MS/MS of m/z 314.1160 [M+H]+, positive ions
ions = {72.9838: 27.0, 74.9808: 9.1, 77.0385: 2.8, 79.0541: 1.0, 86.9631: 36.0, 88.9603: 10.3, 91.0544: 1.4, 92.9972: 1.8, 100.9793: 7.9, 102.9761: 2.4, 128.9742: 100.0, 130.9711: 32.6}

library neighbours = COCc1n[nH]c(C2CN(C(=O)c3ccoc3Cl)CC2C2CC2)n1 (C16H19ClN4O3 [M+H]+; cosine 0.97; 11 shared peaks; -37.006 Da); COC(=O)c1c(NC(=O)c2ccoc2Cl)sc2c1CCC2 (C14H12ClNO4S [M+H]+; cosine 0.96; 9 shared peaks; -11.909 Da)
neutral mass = 313.1081
candidate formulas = C12H21ClFNO5 (-1.6 ppm), C15H20ClNO4 (+2.0 ppm), C10H20FN3O5S (-6.5 ppm); 45 CHNOPSFCl formulas within 10 ppm
formula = C15H20ClNO4
precursor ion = C15H21ClNO4+
fragments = 128.9742 C5H2ClO2+; 100.9793 C4H2ClO+; 72.9838 C3H2Cl+
smiles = C1CC2(CCN1C(=O)c1ccoc1Cl)C(O)CC2OCC
name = 7-(2-chlorofuran-3-carbonyl)-3-ethoxy-7-azaspiro[3.5]nonan-1-ol
instrument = Bruker timsTOF Pro 2
collision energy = 60 eV
ccs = 170.1
